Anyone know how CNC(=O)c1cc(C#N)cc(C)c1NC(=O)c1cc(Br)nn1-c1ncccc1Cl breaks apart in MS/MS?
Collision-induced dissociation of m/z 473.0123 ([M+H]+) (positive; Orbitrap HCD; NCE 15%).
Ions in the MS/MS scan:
strong (>30%): 283.9223 [C9H4BrClN3O+]
medium (5-30%): 441.9708 [C18H10BrClN5O2+]
weak (<5%): 269.1069
